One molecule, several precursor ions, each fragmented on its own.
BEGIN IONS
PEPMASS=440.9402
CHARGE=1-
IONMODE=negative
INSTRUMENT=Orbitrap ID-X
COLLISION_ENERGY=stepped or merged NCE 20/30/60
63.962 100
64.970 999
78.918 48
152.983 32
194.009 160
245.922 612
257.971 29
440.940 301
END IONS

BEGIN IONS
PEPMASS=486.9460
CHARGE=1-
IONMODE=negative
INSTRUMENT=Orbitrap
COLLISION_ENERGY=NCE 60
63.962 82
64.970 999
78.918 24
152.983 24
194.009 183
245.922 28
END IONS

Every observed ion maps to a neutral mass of 441.9475 from 440.9402 as [M-H]-, 441.9478 from 486.9460 as [M+HCOO]-.
{"formula": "C16H15BrN2O2S3", "fragments": "from the [M-H]- precursor, 245.922 C7H5BrNO2S-; 194.009 C9H8NS2-; 78.918 Br-; 64.970 HO2S-; 63.962 O2S-", "smiles": "Cc1nc(-c2cc(S(=O)(=O)NCc3ccc(Br)cc3)c(C)s2)cs1"}
